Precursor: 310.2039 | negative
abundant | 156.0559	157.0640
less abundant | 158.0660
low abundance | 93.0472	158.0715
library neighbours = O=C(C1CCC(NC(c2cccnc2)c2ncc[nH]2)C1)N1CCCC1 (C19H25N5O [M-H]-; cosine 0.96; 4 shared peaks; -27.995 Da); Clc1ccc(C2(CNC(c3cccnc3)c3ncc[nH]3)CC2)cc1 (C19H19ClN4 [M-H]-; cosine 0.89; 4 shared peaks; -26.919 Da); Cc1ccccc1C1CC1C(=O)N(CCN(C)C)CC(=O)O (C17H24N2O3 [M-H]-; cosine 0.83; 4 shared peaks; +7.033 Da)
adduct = [M-H]-
candidate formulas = C18H25N5 (+0.6 ppm), C15H31F2NOS (+5.6 ppm), C12H30ClN5O2 (+7.6 ppm), C13H31FN3O2P (-8.4 ppm); 14 CHNOPSFCl formulas within 10 ppm
formula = C18H25N5
precursor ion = C18H24N5-
smiles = c1cncc(C(NC2CC(N3CCCCC3)C2)c2ncc[nH]2)c1
instrument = Bruker timsTOF Pro 2
collision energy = 60 eV
ccs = 186.0
